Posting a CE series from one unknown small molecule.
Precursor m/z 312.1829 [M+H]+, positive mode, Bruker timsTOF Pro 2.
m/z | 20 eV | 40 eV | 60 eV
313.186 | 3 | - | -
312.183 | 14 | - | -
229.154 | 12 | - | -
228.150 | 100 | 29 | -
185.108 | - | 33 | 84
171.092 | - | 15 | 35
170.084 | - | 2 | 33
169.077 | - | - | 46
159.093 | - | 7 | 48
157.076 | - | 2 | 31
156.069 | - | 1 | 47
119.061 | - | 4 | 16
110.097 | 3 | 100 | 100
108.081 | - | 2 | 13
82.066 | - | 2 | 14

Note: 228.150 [C14H18N3+] is the top peak at low CE, replaced by 110.097 [C7H12N+] once the energy is high.
fragments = 228.150 C14H18N3+; 185.108 C12H13N2+; 171.092 C11H11N2+; 170.084 C11H10N2+; 169.077 C11H9N2+; 159.093 C10H11N2+; 157.076 C10H9N2+; 156.069 C10H8N2+
formula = C17H21N5O
smiles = Cc1noc(C(C)N2CCC(c3nc4ccccc4[nH]3)CC2)n1
